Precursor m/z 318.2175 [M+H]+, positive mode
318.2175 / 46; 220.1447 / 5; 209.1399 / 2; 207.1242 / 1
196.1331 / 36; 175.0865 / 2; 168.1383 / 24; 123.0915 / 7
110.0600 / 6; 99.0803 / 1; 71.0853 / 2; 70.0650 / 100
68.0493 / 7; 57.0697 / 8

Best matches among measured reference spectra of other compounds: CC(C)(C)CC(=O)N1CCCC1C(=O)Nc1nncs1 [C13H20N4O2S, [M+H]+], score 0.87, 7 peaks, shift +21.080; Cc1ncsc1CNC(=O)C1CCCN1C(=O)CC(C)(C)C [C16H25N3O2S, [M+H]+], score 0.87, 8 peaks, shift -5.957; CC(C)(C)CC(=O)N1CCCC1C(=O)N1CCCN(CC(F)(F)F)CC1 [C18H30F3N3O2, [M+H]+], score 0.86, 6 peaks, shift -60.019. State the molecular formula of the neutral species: C18H27N3O2. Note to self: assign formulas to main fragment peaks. 196.1331 C11H18NO2+; 168.1383 C10H18NO+; 70.0650 C4H8N+. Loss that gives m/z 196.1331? C7H10N2. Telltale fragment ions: 70.0650 = pyrrolinium (proline/pyrrolidine immonium); 57.0697 = butyl cation. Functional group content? amide, pyridine, pyrrolidine. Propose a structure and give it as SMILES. O=C(Nc1ncccc1CC)C1CCCN1C(=O)CC(C)(C)C. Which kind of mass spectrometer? Orbitrap ID-X. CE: merged NCE 20/30/60.
